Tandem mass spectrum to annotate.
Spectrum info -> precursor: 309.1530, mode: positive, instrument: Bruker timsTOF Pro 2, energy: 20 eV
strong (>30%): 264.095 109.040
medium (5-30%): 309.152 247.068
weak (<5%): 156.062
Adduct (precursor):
[M+H]+
Exact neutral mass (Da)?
308.1449
What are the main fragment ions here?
264.095 C13H12F2N3O+, 247.068 C13H9F2N2O+, 109.040 C5H5N2O+
Assigned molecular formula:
C15H18F2N4O
Groups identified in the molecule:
amide, tertiary amine, benzene ring, pyrazole, aryl fluoride
Inferred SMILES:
Cc1cc(C(=O)NCC(c2c(F)cccc2F)N(C)C)[nH]n1
